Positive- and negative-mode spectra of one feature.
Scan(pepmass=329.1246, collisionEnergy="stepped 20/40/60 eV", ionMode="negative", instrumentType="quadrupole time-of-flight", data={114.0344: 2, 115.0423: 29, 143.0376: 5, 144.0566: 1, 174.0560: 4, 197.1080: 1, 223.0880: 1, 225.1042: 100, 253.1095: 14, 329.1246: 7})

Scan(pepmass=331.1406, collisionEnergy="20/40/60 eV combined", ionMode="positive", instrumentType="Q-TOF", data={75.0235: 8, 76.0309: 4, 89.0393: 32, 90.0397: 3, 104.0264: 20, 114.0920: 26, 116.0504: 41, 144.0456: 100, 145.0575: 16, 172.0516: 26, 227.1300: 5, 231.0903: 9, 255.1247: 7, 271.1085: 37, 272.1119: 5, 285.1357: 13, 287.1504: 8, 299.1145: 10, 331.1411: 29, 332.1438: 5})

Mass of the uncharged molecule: 330.1319 from 329.1246 as [M-H]-; 330.1333 from 331.1406 as [M+H]+.
{"formula": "C16H18N4O4", "fragments": "from the [M+H]+ precursor, 172.0516 C9H6N3O+; 144.0456 C9H6NO+; 116.0504 C8H6N+; 114.0920 C6H12NO+; 89.0393 C7H5+", "smiles": "COCC1(C(=O)O)CCCN1C(=O)c1ccc(-n2ccnn2)cc1", "name": "2-(methoxymethyl)-1-[4-(1H-1,2,3-triazol-1-yl)benzoyl]pyrrolidine-2-carboxylic acid"}
